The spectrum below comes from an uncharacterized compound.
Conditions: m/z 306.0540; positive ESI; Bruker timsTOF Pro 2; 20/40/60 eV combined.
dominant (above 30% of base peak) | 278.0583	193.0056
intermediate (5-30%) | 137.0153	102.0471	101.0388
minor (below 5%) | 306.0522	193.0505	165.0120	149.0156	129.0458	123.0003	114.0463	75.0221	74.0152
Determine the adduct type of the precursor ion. [M+H-H2O]+
What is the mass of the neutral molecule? 323.0561
Parent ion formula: C15H13ClNO4+
Assign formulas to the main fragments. 278.0583 C14H13ClNO3+, 193.0056 C10H6ClO2+, 137.0153 C8H6Cl+, 102.0471 C8H6+, 101.0388 C8H5+
m/z 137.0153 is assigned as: C8H6Cl+
Losses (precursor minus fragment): CO (carbon monoxide) to 278.0583
What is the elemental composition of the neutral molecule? C15H14ClNO5
How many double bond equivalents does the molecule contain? 9
Groups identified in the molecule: carboxylic acid; amide; benzene ring; morpholine; furan; aryl chloride
Any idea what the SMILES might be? Cc1c(C(=O)N2CCOCC2C(=O)O)oc2c(Cl)cccc12
Any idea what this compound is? 4-(7-chloro-3-methyl-1-benzofuran-2-carbonyl)morpholine-3-carboxylic acid
